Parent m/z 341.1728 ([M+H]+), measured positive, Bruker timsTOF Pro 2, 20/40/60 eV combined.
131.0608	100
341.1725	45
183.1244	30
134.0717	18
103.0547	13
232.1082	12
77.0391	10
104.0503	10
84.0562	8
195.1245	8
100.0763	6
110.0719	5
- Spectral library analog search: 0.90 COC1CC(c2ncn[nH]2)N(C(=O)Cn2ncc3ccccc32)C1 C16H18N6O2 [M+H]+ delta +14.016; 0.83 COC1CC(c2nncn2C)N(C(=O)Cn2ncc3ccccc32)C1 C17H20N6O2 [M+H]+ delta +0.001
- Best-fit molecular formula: C17H20N6O2
- Product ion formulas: 183.1244 C8H15N4O+; 134.0717 C7H8N3+; 131.0608 C8H7N2+
- What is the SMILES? COC1CC(c2nc(C)n[nH]2)N(C(=O)Cn2ncc3ccccc32)C1
